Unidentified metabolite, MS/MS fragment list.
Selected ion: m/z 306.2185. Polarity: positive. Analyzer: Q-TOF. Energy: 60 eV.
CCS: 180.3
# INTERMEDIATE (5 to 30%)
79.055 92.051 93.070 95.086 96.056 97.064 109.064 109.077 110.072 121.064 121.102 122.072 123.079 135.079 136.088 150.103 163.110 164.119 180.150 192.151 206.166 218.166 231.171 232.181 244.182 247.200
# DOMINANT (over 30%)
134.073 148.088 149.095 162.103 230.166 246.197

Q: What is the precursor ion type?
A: [M+H]+
Q: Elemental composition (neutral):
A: C17H27N3O2
Q: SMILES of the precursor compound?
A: COC(=O)C1CCc2nnc(CCC3CCCCC3)n2CC1
Q: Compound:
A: methyl 3-(2-cyclohexylethyl)-5H,6H,7H,8H,9H-[1,2,4]triazolo[4,3-a]azepine-7-carboxylate
